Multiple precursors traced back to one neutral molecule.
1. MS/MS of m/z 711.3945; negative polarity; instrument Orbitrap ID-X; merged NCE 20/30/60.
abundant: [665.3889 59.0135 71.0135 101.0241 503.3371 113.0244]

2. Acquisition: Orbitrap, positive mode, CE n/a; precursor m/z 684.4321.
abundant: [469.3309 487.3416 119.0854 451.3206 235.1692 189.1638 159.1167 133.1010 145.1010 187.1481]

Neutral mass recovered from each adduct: 666.3963 from 711.3945 as [M+HCOO]-, 666.3983 from 684.4321 as [M+NH4]+.
Write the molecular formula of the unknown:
C36H58O11
Fragmentation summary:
from the [M+HCOO]- precursor, 665.3889 C36H57O11-; 503.3371 C30H47O6-; 101.0241 C4H5O3-; 71.0135 C3H3O2-; 59.0135 C2H3O2-
Biosynthetic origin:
Terpenoids > Triterpenoids
Structure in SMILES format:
CC1(C)CCC2(C(=O)O)CCC3(C)C(=CCC4C5(C)CC(O)C(OC6OC(CO)C(O)C(O)C6O)C(C)(CO)C5C(O)CC43C)C2C1
Name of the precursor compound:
3-(Hexopyranosyloxy)-2,6,23-trihydroxyolean-12-en-28-oic acid
